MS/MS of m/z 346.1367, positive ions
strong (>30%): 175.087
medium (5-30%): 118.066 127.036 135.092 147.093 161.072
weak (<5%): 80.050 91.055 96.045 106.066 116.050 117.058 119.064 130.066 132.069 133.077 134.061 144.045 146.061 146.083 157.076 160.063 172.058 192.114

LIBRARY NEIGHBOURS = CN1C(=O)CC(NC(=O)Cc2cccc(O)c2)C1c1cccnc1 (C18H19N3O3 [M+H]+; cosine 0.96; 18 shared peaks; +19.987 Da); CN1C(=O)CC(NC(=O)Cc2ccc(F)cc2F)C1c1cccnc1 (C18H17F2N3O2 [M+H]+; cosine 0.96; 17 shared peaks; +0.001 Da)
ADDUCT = [M+H]+
FORMULA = C18H17F2N3O2
FRAGMENTS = 127.036 C7H5F2+
SMILES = CN1C(=O)CC(NC(=O)Cc2c(F)cccc2F)C1c1cccnc1
NAME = 2-(2,6-difluorophenyl)-N-[(2S,3R)-1-methyl-5-oxo-2-(pyridin-3-yl)pyrrolidin-3-yl]acetamide
INSTRUMENT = Bruker timsTOF Pro 2
COLLISION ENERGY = 40 eV
CCS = 182.8
